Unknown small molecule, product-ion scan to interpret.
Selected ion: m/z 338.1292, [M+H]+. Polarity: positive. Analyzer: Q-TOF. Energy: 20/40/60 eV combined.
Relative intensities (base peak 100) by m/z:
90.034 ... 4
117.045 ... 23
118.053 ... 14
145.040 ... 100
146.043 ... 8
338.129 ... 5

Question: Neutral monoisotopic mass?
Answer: 337.1209
Question: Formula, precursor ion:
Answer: C14H20N5O3S+
Question: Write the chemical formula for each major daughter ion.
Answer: 145.040 C8H5N2O+, 118.053 C7H6N2+, 117.045 C7H5N2+
Question: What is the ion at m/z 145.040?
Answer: C8H5N2O+
Question: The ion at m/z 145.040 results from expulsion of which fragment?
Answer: C6H15N3O2S
Question: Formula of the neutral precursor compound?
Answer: C14H19N5O3S
Question: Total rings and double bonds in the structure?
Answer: 8
Question: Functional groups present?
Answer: amide; sulfonamide; benzene ring; piperazine; imidazole
Question: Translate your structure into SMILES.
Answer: N(C)(C)S(=O)(=O)N1CCN(C(=O)c2ccc3[nH]cnc3c2)CC1
Question: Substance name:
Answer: 4-(1H-1,3-benzodiazole-5-carbonyl)-N,N-dimethylpiperazine-1-sulfonamide
